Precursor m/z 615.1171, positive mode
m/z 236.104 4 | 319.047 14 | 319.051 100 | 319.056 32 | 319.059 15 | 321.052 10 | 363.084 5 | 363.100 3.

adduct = [2M+Na]+
neutral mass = 296.0631
formula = C13H13FN2O3S
precursor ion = C26H26F2N4NaO6S2+
rdbe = 8
instrument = Bruker timsTOF Pro 2
collision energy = 40 eV
ccs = 216.8
